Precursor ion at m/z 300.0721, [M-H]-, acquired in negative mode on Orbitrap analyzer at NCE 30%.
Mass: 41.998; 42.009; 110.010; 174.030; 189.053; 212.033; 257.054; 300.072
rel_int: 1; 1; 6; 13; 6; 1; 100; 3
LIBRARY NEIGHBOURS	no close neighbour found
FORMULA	C11H10F3N5O2
GROUPS	amide, methoxy, benzene ring, trifluoromethyl
SMILES	c1ccc(C(F)(F)F)c(C(OC)C(=O)Nc2nn[nH]n2)c1
